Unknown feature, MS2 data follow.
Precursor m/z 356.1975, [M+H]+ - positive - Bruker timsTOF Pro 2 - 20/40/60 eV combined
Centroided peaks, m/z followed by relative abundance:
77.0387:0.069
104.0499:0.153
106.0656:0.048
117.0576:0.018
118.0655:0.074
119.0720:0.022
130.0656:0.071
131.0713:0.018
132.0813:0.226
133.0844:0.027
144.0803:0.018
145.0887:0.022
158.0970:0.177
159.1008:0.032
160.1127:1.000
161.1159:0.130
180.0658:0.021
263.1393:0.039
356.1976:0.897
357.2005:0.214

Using [M+H]+, the arithmetic 356.1975 - 1.0073 gives 355.1902 Da for M.
Elemental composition C20H25N3O3 (+1.8 ppm, RDBE 10), picked from 45 formulas within 10 ppm.
Observed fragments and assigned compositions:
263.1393 C14H19N2O3+, loss of C6H7N
160.1127 C11H14N+, loss of C9H12N2O3
158.0970 C11H12N+, loss of C9H14N2O3
132.0813 C9H10N+, loss of C11H16N2O3
130.0656 C9H8N+, loss of C11H18N2O3
118.0655 C8H8N+, loss of C12H18N2O3
106.0656 C7H8N+, loss of C13H18N2O3
104.0499 C7H6N+, loss of C13H20N2O3
77.0387 C6H5+, loss of C14H21N3O3; phenyl
ID: O=C(NC1CCCN(c2ccccc2)C1)c1coc(C2CCOCC2)n1  FORMULA: C20H25N3O3
